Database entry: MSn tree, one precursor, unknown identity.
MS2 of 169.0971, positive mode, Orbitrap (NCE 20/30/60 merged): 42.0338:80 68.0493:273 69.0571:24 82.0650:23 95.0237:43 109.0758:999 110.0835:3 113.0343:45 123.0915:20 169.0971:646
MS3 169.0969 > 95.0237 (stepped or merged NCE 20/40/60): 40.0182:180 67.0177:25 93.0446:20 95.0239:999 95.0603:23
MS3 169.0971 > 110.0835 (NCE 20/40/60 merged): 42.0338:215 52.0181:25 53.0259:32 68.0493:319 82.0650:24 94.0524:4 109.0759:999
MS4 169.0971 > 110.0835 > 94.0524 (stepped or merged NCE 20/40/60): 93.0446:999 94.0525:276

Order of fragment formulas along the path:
C8H13N2O2+ -(C2H3O2)-> C6H10N2+ -(CH4)-> C5H6N2+
Adduct	[M+H]+
Formula	C8H12N2O2
Smiles	Cc1nn(C)cc1CCC(=O)O
Name	3-(1,3-dimethyl-1H-pyrazol-4-yl)propanoic acid
